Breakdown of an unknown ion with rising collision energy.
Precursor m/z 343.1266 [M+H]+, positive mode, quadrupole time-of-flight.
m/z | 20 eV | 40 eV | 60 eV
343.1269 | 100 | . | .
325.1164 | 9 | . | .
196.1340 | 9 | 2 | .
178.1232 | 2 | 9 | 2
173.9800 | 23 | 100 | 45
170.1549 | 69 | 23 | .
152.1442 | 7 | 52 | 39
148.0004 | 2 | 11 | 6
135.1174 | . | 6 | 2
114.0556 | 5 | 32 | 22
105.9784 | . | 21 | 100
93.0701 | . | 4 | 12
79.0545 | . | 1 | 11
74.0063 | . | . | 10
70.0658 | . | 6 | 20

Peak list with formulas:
173.9800 C4H4N3OS2+, 170.1549 C10H20NO+, 152.1442 C10H18N+, 148.0004 C3H6N3S2+, 93.0701 C7H9+, 79.0545 C6H7+, 70.0658 C4H8N+
Which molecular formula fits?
C14H22N4O2S2
SMILES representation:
CSc1nsc(NC(=O)N2CCCC2C2CCCCC2O)n1
